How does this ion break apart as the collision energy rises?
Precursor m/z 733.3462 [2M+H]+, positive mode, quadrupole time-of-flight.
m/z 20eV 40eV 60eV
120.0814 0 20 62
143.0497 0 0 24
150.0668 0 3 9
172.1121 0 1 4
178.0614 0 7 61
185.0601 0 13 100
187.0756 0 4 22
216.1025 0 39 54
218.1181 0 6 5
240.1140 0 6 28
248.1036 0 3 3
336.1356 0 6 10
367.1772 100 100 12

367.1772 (C20H23N4O3+) is most intense at low collision energy but is overtaken by 185.0601 (C12H9O2+) at high collision energy.
{"fragments": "367.1772 C20H23N4O3+, 240.1140 C14H14N3O+, 216.1025 C13H14NO2+, 187.0756 C12H11O2+, 185.0601 C12H9O2+, 178.0614 C8H8N3O2+, 143.0497 C10H7O+, 120.0814 C8H10N+", "formula": "C20H22N4O3", "smiles": "CN1C(=O)CCC(C(=O)N2CCc3nc[nH]c(=O)c3C2)C1c1ccccc1"}
